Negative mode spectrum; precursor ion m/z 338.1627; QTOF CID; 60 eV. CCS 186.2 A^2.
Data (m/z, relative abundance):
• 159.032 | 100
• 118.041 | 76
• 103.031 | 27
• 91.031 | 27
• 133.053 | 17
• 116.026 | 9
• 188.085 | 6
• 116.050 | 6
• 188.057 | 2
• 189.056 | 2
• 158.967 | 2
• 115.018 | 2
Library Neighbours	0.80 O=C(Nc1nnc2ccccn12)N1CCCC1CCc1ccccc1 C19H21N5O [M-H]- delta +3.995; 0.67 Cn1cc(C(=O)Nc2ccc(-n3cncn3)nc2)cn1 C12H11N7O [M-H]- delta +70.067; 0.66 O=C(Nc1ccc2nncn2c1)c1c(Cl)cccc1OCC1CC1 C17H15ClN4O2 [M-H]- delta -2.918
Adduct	[M-H]-
Neutral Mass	339.1695
Formula	C18H21N5O2
Precursor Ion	C18H20N5O2-
Fragments	159.032 C7H3N4O-, 118.041 C6H4N3-, 103.031 C6H3N2-
Groups	alcohol, urea, benzene ring, pyridine
Smiles	CC(C)(O)CN(Cc1ccccc1)C(=O)Nc1nnc2ccccn12
